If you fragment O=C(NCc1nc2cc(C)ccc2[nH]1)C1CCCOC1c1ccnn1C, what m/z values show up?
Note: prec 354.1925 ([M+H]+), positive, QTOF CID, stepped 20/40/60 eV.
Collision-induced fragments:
major [above 30% of base peak]: [354.194 [C19H24N5O2+]	145.077 [C9H9N2+]	188.083 [C10H10N3O+]]
moderate [5-30%]: [167.119 [C9H15N2O+]	118.066 [C8H8N+]]
minor [below 5%]: [162.103 [C9H12N3+]	193.099 [C10H13N2O2+]	95.061 [C5H7N2+]	336.183 [C19H22N5O+]	121.077 [C7H9N2+]	91.055	147.092 [C9H11N2+]]
CCS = 181.9
